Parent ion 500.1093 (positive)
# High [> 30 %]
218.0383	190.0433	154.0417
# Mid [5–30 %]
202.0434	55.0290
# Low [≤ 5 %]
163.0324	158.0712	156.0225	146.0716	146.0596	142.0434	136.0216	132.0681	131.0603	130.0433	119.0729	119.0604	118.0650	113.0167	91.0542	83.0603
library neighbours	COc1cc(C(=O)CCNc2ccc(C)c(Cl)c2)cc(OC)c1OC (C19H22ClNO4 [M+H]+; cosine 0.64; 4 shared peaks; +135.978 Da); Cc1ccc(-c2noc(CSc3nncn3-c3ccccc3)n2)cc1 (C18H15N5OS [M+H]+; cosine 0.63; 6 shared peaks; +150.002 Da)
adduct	[M+H]+
neutral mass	499.1016
formula	C22H22ClN7OS2
fragments	218.0383 C10H8N3OS+; 202.0434 C10H8N3S+; 190.0433 C9H8N3S+; 154.0417 C8H9ClN+
smiles	CCc1nnc(NC(=O)CSc2nnc(CNc3ccc(C)c(Cl)c3)n2-c2ccccc2)s1
instrument	Orbitrap ID-X
collision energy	NCE 60
